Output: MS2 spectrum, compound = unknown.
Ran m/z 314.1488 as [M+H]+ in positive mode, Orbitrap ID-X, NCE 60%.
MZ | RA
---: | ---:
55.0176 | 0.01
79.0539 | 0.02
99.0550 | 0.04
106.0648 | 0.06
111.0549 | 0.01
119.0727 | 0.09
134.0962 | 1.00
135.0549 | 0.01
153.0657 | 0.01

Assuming [M+H]+, what neutral mass results? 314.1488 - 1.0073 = 313.1415 Da.
Note: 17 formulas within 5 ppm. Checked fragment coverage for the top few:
C11H20N7O2P -0.3 ppm, 100%
C12H20ClN7O -0.8 ppm, 100%
C10H16FN9O2 +1.4 ppm, 100%
C17H19N3O3 -3.6 ppm, 100%
C15H18F3N3O +4.2 ppm, 99%
Fragment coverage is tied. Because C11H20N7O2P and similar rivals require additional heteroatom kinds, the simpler C17H19N3O3 is chosen (-3.6 ppm; RDBE 10).
Top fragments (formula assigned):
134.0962 C9H12N+, loss of C8H8N2O3
119.0727 C8H9N+, loss of C9H11N2O3
106.0648 C7H8N+, loss of C10H12N2O3
99.0550 C4H7N2O+, loss of C13H13NO2
Substructure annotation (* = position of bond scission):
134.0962 *CN(*)c1ccc(CC)cc1
119.0727 *N(*)c1ccc(CC)cc1
99.0550 *Nc1cc(C)on1
Confirmed: CCc1ccc(N2CC(C(=O)Nc3cc(C)on3)CC2=O)cc1 (C17H19N3O3).
